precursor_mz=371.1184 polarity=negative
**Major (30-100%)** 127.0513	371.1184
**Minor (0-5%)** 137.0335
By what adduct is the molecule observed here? [M-H]-. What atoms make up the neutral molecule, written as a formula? C18H20N4O3S. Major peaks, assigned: 127.0513 C5H7N2O2-. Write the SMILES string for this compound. CC(=O)N(c1ccc(C)cc1)c1nc(Cn2c(C(C)C)noc2=O)cs1. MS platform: Bruker timsTOF Pro 2. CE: stepped 20/40/60 eV. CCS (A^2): 187.3.
